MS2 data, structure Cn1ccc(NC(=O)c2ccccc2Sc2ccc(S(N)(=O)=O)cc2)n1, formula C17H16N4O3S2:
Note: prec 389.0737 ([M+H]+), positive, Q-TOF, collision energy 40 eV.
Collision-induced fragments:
HIGH, above 30% of base peak	211.0219 [C13H7OS+] 212.0298 213.0372 [C13H9OS+]
MID, 5-30%	184.0346 [C12H8S+] 215.0323 267.0600 292.0088 [C13H10NO3S2+]
LOW, below 5%	263.0639
Collision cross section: 176.1
